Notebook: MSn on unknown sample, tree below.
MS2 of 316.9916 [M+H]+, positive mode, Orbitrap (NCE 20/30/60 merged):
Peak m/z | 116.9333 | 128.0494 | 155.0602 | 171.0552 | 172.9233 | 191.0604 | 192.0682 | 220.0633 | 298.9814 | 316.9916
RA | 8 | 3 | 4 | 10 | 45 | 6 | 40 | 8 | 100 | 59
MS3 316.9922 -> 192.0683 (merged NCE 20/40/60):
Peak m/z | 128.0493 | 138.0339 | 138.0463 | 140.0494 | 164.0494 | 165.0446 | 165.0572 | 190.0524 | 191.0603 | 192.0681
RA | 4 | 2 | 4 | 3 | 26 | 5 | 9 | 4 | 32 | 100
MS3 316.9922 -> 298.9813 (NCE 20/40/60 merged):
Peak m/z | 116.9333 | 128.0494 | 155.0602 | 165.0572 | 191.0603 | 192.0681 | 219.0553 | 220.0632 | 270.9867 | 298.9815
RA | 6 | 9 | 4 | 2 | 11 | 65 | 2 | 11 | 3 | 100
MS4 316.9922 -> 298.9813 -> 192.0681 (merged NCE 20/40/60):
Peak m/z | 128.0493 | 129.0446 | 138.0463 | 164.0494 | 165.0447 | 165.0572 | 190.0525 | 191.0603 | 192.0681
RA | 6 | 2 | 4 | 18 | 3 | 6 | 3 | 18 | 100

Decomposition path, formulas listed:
C14H10BrN2O2+ -(CH2BrO2)-> C13H8N2+
C14H10BrN2O2+ -(H2O)-> C14H8BrN2O+ -(CBrO)-> C13H8N2+
Write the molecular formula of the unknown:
C14H9BrN2O2
Structure, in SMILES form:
O=C(Nc1cccc2cccnc12)c1ccc(Br)o1
